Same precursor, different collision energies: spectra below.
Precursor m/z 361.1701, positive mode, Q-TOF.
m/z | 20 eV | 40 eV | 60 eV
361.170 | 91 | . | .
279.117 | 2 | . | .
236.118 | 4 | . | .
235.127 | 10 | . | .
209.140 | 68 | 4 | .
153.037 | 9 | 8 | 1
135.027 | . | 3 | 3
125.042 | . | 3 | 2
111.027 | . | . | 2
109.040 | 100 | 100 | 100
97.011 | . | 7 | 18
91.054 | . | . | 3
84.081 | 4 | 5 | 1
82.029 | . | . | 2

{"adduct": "[M+H]+", "fragments": "209.140 C10H17N4O+; 109.040 C5H5N2O+; 97.011 C5H5S+", "formula": "C18H24N4O2S", "smiles": "Cn1cc(C(=O)NC2CCN(C(=O)CCCc3cccs3)CC2)cn1"}
